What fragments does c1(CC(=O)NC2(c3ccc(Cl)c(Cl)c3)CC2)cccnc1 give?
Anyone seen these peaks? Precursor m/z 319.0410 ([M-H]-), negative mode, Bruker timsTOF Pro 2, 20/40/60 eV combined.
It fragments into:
92.051,100
118.030,16
144.962,2
197.989,4
200.004,4
223.968,2
225.983,19
226.991,15
317.025,4
319.042,78
